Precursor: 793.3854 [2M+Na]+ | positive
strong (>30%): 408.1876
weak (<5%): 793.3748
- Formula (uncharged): C19H26F3N3O2
- Can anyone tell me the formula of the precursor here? C38H52F6N6NaO4+
- MS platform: Bruker timsTOF Pro 2
- CE: 20 eV
- Collision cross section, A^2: 277.5
